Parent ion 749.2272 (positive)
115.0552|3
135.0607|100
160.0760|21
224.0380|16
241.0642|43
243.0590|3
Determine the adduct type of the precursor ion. [2M+H]+. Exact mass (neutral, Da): 374.1100. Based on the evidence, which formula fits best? C19H19FN2O3S. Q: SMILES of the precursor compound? NS(=O)(=O)c1cc(C(=O)NC2CCc3cc(F)ccc32)cc2c1CCC2. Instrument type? Bruker timsTOF Pro 2. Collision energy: 60 eV. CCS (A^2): 269.3.
